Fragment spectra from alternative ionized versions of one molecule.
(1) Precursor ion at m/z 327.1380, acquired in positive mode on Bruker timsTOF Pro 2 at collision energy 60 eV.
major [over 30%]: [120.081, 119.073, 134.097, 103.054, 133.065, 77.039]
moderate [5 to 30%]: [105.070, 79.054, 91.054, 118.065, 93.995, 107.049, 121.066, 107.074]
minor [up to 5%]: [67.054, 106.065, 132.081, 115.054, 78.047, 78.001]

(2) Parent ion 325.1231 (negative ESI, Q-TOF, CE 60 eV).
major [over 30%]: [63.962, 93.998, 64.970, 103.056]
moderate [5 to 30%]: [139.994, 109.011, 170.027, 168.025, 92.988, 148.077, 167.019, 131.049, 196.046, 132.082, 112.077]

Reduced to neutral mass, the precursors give 326.1307 from 327.1380 as [M+H]+, 326.1304 from 325.1231 as [M-H]-.
1. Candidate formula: C15H22N2O4S
2. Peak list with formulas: from the [M+H]+ precursor, 134.097 C9H12N+, 133.065 C9H9O+, 120.081 C8H10N+, 119.073 C8H9N+, 103.054 C8H7+
3. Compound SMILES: CNS(=O)(=O)c1ccc(CCC(=O)NCC2CCOC2)cc1
